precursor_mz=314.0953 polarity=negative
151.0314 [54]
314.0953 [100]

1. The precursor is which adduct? [M-H]-
2. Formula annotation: C18H18ClNO2
3. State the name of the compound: Trans-1-benzyl-4-(4-chlorophenyl)pyrrolidine-3-carboxylic acid
4. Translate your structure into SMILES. O=C(O)C1CN(Cc2ccccc2)CC1c1ccc(Cl)cc1
5. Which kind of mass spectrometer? Orbitrap ID-X, MSn scans merged into one pseudo-MS2
6. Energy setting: stepped or merged NCE 20/40/45/60
